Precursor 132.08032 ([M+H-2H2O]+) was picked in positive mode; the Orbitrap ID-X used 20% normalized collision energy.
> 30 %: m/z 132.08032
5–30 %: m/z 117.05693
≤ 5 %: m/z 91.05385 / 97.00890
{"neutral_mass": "167.0946", "candidate_formulas": "C4H14ClN5 (+2.4 ppm), C9H13NO2 (-2.7 ppm)", "formula": "C9H13NO2", "precursor_ion": "C9H10N+", "neutral_losses": "CH3 (a methyl radical) to 117.05693", "rdbe": "4", "groups": "carboxylic acid", "name": "4-(2-methylpropyl)-1H-pyrrole-2-carboxylic acid", "smiles": "CC(C)Cc1c[nH]c(C(=O)O)c1"}
